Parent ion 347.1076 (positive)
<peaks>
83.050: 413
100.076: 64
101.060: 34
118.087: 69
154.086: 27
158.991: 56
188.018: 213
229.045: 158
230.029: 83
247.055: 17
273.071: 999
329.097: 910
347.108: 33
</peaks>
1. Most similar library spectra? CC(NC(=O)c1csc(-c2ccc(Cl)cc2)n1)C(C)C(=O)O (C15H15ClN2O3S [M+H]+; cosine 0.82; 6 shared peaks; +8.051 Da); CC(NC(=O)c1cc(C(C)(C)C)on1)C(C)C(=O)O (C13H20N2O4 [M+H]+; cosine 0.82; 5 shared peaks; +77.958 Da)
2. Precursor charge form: [M+H]+
3. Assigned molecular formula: C14H19FN2O5S
4. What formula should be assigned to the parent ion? C14H20FN2O5S+
5. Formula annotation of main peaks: 329.097 C14H18FN2O4S+, 273.071 C11H14FN2O3S+, 83.050 C5H7O+
6. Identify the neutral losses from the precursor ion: H2O (water) to 329.097
7. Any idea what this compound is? 3-[3-(4-fluorobenzenesulfonamido)propanamido]-2-methylbutanoic acid
8. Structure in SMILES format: CC(NC(=O)CCNS(=O)(=O)c1ccc(F)cc1)C(C)C(=O)O
9. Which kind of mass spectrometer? Bruker timsTOF Pro 2
10. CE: 20 eV
11. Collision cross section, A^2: 175.2
